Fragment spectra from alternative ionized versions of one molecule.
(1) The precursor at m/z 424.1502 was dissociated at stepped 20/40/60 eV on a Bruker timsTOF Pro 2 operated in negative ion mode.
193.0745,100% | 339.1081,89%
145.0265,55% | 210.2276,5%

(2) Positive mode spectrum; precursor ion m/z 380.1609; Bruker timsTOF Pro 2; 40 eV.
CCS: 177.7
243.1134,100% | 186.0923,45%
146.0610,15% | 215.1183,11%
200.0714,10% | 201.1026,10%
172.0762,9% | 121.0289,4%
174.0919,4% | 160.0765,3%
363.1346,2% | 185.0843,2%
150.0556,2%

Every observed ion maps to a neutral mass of 379.1520 from 424.1502 as [M+HCOO]-; 379.1536 from 380.1609 as [M+H]+.
Q: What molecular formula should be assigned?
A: C21H21N3O4
Q: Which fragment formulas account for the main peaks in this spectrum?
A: from the [M+H]+ precursor, 243.1134 C14H15N2O2+, 215.1183 C13H15N2O+, 200.0714 C12H10NO2+, 186.0923 C12H12NO+, 146.0610 C9H8NO+
Q: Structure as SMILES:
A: NC(=O)c1ccc(OCC(=O)N2CCCC(c3nc4ccccc4o3)C2)cc1
